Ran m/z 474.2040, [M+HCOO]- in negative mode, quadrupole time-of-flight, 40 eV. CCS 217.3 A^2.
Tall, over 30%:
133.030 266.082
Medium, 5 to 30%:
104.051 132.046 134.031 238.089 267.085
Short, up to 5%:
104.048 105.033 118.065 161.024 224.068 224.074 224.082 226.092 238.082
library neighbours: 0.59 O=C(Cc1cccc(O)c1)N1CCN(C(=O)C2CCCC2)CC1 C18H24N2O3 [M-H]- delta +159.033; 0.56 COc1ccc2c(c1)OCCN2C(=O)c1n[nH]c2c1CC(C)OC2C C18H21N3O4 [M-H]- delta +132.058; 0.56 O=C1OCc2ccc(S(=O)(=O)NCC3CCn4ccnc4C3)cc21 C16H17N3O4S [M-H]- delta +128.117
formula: C26H27N3O3
smiles: C(NC(=O)c1cccc(OCC(=O)N2CCN(c3ccccc3)CC2)c1)c1ccccc1
name: N-benzyl-3-[2-oxo-2-(4-phenylpiperazin-1-yl)ethoxy]benzamide
